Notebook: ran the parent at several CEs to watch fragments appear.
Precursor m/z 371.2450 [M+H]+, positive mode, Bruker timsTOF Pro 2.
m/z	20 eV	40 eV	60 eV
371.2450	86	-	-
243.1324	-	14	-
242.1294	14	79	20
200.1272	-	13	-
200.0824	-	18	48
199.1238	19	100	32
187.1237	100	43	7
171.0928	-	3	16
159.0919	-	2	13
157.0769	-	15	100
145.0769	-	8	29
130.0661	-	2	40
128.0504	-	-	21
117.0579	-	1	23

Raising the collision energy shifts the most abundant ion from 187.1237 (C12H15N2+) to 157.0769 (C10H9N2+).
{"formula": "C21H30N4O2", "smiles": "CC(C)c1nn(-c2ccccc2)cc1CNC(=O)NCC1CCOC1(C)C"}
